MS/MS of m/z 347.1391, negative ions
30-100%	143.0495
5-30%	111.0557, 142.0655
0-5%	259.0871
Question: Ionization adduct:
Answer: [M-H]-
Question: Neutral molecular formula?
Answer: C21H20N2O3
Question: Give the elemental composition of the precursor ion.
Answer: C21H19N2O3-
Question: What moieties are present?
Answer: amide, benzene ring
Question: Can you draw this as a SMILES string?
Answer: CCOc1cccc(C=NNC(=O)COc2ccc3ccccc3c2)c1
Question: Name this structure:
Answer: N'-(3-ethoxybenzylidene)-2-(2-naphthyloxy)acetohydrazide
Question: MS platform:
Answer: Orbitrap ID-X
Question: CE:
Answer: 60% (normalized)
